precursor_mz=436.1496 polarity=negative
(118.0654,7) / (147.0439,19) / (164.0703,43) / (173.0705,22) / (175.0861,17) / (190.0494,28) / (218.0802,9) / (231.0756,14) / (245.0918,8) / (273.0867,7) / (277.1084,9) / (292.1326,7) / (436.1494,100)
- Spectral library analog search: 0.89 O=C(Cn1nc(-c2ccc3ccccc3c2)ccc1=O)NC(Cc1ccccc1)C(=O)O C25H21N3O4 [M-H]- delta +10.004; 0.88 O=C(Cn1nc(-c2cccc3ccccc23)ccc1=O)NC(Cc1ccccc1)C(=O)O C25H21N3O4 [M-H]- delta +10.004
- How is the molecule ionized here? [M-H]-
- Neutral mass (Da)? 437.1587
- What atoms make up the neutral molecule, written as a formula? C23H23N3O6
- Interpreted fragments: 273.0867 C14H13N2O4-, 245.0918 C13H13N2O3-, 231.0756 C12H11N2O3-, 190.0494 C10H8NO3-, 175.0861 C10H11N2O-, 173.0705 C10H9N2O-, 164.0703 C9H10NO2-, 118.0654 C8H8N-
- Compound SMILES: COc1ccc(-c2ccc(=O)n(CC(=O)NC(Cc3ccccc3)C(=O)O)n2)cc1OC
- MS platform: Orbitrap ID-X
- CE: NCE 20%
